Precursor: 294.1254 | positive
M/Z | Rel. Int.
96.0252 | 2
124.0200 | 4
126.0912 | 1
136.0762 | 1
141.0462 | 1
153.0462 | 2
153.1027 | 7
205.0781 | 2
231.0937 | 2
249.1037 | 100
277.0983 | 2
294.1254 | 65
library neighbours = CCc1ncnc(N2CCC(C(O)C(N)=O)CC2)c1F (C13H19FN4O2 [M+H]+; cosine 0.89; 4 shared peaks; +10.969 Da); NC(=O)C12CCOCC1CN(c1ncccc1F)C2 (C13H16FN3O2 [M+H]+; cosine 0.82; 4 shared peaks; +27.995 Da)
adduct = [M+H]+
neutral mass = 293.1176
formula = C14H16FN3O3
fragments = 249.1037 C13H14FN2O2+; 153.1027 C8H13N2O+; 124.0200 C6H3FNO+
smiles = NC(=O)C12CCOCC1CN(C(=O)c1ccc(F)cn1)C2
instrument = Bruker timsTOF Pro 2
collision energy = 20 eV
